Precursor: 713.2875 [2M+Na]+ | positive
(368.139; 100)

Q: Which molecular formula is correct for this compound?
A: C18H20FN3O3
Q: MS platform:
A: Bruker timsTOF Pro 2
Q: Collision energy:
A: 40 eV
Q: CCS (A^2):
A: 257.0
